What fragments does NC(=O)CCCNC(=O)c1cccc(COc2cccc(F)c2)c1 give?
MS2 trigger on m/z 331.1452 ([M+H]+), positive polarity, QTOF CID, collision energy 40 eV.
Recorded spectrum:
89.039:0.051|90.047:0.362|118.042:1.000|134.061:0.028|153.070:0.029|201.072:0.027 C13H10FO+|202.088:0.024|229.067:0.595 C14H10FO2+
